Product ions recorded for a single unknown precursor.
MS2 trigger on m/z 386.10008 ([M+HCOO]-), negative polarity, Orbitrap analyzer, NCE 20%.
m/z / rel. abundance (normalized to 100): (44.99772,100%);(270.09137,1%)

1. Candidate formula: C12H18F3N3O3S
2. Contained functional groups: alcohol; sulfonamide; pyrazole; trifluoromethyl
3. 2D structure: Cc1c(S(=O)(=O)N2CCCC(O)(C(F)(F)F)CC2)cnn1C
